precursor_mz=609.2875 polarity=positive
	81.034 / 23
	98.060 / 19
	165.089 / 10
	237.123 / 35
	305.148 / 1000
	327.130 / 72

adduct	[2M+H]+
formula	C14H19F3N2O2
groups	urea, furan, trifluoromethyl
smiles	O=C(NCc1ccco1)NC1CCCCC1CC(F)(F)F
instrument	Bruker timsTOF Pro 2
collision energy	stepped 20/40/60 eV
ccs	234.0
